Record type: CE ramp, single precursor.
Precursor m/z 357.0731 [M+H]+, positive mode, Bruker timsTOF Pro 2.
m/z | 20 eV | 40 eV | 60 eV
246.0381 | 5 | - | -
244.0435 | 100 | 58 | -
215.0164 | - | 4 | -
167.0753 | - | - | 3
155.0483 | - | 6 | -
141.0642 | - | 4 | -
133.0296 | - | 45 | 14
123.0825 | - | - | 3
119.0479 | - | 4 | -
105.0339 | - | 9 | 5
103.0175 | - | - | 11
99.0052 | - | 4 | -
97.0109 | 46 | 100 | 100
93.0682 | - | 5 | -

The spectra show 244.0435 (C13H10NO2S+) as the strongest signal at low energy, with 97.0109 (C5H5S+) taking its place at high energy.
- Top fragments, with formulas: 244.0435 C13H10NO2S+; 133.0296 C8H5O2+; 103.0175 C7H3O+; 97.0109 C5H5S+
- Write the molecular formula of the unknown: C18H16N2O2S2
- Any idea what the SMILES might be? O=C(NCc1cccs1)c1cccc(C(=O)NCc2cccs2)c1
- Chemical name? N1,N3-bis[(thiophen-2-yl)methyl]benzene-1,3-dicarboxamide
